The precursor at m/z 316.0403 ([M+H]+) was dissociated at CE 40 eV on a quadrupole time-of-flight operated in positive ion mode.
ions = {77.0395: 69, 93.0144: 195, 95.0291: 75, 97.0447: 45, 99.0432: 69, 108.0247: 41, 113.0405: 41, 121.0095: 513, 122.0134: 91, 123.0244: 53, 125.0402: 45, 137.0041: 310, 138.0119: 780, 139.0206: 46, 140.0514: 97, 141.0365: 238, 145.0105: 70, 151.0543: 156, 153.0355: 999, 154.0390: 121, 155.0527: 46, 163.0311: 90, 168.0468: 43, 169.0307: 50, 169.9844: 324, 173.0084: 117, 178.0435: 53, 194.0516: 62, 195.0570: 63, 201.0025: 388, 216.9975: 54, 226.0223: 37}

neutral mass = 315.0325
formula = C11H10FN3O5S
rdbe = 8
groups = ester, methoxy, aniline nitrogen, sulfonamide, benzene ring, aryl fluoride
smiles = COC(=O)c1ccc(S(=O)(=O)Nc2noc(C)n2)c(F)c1
